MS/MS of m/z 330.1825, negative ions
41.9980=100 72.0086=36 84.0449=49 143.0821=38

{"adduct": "[M-H]-", "candidate_formulas": "C9H27FN7O3P (+0.2 ppm), C10H27ClFN7O2 (-0.3 ppm), C18H25N3O3 (+0.6 ppm), C13H28F3N3OS (-2.2 ppm), C12H26N7O2P (+3.7 ppm); 14 CHNOPSFCl formulas within 5 ppm", "formula": "C18H25N3O3", "fragments": "143.0821 C6H11N2O2-; 84.0449 C4H6NO-; 72.0086 C2H2NO2-; 41.9980 CNO-", "diagnostic_ions": "41.9980 = cyanate", "rdbe": "8", "smiles": "Cc1ccc2c(c1)C(NC(=O)NCC1CCC(C(N)=O)O1)C(C)C2", "instrument": "Orbitrap ID-X", "collision_energy": "NCE 60%"}
